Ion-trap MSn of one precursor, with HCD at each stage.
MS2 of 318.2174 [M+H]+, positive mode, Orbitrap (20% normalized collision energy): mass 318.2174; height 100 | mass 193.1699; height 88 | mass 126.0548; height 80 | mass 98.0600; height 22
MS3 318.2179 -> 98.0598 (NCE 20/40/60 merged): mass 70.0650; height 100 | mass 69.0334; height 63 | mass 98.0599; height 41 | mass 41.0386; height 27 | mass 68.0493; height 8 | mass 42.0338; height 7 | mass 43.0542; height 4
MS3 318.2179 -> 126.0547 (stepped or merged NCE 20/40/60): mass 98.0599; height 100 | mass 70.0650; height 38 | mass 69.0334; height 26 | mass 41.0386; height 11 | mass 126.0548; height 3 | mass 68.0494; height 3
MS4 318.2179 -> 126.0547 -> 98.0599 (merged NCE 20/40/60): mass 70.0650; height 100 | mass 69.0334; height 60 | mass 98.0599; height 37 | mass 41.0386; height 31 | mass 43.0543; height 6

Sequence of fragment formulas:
C18H28N3O2+ -(C13H20N2O)-> C5H8NO+
C18H28N3O2+ -(C12H20N2)-> C6H8NO2+ -(CO)-> C5H8NO+
Question: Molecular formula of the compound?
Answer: C18H27N3O2
Question: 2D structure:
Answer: O=C1CCCN1CC(=O)N1N=C2CCCCC2C12CCCCC2
